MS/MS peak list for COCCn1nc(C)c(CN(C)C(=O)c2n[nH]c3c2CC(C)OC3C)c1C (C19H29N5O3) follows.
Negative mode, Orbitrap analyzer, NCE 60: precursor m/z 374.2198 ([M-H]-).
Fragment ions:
mz 52.0188 intens 4 / mz 54.0344 intens 15 / mz 80.0500 intens 5 / mz 107.0610 intens 100 / mz 164.0822 intens 32
